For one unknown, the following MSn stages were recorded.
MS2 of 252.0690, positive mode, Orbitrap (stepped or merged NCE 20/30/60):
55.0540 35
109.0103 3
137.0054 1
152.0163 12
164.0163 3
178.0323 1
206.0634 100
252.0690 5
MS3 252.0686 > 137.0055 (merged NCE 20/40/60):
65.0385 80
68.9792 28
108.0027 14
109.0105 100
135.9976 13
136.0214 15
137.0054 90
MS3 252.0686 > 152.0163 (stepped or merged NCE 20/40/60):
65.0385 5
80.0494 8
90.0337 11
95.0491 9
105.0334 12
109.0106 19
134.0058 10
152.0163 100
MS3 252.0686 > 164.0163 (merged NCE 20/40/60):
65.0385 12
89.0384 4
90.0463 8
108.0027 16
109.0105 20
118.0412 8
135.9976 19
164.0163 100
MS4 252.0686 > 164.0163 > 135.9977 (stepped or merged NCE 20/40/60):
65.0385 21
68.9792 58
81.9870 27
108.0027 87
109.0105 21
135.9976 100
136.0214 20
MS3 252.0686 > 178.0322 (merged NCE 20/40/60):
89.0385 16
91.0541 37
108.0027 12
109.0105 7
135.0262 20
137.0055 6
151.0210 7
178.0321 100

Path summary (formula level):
C12H14NO3S+ -(C5H8O2)-> C7H6NOS+
C12H14NO3S+ -(C4H8O2)-> C8H6NOS+ -(CH2N)-> C7H4OS+
C12H14NO3S+ -(C3H6O2)-> C9H8NOS+
adduct: [M+H]+
formula: C12H13NO3S
smiles: CC(C)C(C(=O)O)n1sc2ccccc2c1=O
